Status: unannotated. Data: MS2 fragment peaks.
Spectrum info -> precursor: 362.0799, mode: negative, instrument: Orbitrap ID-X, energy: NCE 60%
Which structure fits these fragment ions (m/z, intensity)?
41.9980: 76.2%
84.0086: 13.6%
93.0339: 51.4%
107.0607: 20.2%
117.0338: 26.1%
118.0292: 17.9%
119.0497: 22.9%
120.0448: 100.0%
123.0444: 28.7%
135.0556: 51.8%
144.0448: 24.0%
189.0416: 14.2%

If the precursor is [M-H]-, then M = 362.0799 + 1.0073 = 363.0872 Da.
formula_candidates=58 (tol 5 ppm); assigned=C16H17N3O5S; error=-4.7 ppm; rdbe=10
Annotated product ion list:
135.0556 C7H7N2O-, loss of C9H9NO4S
120.0448 C7H6NO-, loss of C9H10N2O4S
119.0497 C8H7O-, loss of C8H9N3O4S
118.0292 C7H4NO-, loss of C9H12N2O4S
117.0338 C8H5O-, loss of C8H11N3O4S
93.0339 C6H5O-, loss of C10H11N3O4S
84.0086 C3H2NO2-, loss of C13H14N2O3S
41.9980 CNO-, loss of C15H16N2O4S; cyanate
Cleaved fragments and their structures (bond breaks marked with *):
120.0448 *C(N)c1ccc(O)cc1
93.0339 *c1ccc(O)cc1
Assigned: cefadroxil / C16H17N3O5S / CC1=C(C(=O)O)N2C(=O)C(NC(=O)C(N)c3ccc(O)cc3)C2SC1
